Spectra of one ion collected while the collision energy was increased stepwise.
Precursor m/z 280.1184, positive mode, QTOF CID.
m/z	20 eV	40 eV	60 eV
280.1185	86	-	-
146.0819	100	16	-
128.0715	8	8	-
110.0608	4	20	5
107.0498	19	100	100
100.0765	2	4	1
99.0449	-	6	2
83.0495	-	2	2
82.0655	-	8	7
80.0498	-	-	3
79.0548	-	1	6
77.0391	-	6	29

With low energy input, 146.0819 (C6H12NO3+) is the prominent product ion; with high energy input, 107.0498 (C7H7O+) is.
1. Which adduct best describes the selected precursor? [M+H]+
2. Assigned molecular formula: C14H17NO5
3. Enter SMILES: O=C(Cc1ccc(O)cc1)N1CCC(O)(C(=O)O)CC1
